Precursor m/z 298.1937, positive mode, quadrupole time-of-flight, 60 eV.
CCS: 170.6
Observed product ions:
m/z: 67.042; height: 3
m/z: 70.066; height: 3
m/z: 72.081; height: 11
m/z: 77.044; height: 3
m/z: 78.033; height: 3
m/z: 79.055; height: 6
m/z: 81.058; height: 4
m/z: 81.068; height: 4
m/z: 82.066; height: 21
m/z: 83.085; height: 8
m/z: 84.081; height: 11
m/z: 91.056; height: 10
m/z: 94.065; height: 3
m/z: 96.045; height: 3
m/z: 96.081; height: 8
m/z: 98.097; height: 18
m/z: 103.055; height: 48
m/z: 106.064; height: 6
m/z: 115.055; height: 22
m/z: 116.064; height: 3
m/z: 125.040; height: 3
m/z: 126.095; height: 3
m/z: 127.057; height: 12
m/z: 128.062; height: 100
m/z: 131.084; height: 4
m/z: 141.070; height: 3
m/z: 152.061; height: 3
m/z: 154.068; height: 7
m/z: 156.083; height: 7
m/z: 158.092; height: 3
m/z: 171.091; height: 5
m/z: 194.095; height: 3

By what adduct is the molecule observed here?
[M+H]+
Composition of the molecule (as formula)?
C18H23N3O
Which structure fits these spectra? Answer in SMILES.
CC1(C)NC(=O)CCC1NC1CC(C#N)(c2ccccc2)C1
